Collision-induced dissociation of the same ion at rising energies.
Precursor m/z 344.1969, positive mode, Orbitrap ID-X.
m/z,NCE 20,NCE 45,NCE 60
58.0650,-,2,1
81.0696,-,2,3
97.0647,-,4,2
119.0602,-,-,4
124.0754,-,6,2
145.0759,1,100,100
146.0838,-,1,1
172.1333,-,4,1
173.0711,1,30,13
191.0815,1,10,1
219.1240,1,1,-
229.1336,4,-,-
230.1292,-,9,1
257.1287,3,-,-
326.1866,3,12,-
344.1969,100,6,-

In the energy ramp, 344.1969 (C19H26N3O3+) starts as the base peak and 145.0759 (C9H9N2+) ends as it.
ADDUCT: [M+H]+
FRAGMENTS: 326.1866 C19H24N3O2+; 173.0711 C10H9N2O+; 145.0759 C9H9N2+
FORMULA: C19H25N3O3
SMILES: Cc1cccn2cc(CC(=O)N3CC(C)OC4(CCOCC4)C3)nc12
NAME: 1-{2-methyl-1,9-dioxa-4-azaspiro[5.5]undecan-4-yl}-2-{8-methylimidazo[1,2-a]pyridin-2-yl}ethan-1-one
